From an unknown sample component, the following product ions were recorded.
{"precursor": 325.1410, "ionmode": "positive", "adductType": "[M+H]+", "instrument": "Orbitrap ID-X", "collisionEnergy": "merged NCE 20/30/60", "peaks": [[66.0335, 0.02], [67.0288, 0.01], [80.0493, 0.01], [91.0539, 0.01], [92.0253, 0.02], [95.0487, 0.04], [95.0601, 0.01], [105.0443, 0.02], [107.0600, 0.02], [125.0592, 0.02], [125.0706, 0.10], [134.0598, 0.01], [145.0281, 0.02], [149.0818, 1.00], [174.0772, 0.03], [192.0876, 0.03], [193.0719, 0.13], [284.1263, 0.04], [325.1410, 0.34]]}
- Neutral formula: C16H16N6O2
- Write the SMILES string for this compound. COc1cccc(C=NNC(=O)c2nc3nc(C)cc(C)n3n2)c1
